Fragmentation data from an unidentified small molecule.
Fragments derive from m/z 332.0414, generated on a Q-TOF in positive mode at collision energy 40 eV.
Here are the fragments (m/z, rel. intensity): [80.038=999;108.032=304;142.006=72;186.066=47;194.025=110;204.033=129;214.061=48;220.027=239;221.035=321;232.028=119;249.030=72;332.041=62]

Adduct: [M+H]+
Neutral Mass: 331.0335
Precursor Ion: C13H10ClF3N3O2+
Fragments: 232.028 C11H7ClN3O+; 220.027 C10H7ClN3O+; 214.061 C11H8N3O2+; 204.033 C10H7ClN3+; 142.006 C6H5ClNO+
Formula: C13H9ClF3N3O2
Rdbe: 9
Groups: amide, benzene ring, trifluoromethyl, aryl chloride
Smiles: O=C(Nc1ccc(Cl)cc1OCC(F)(F)F)c1ccnnc1
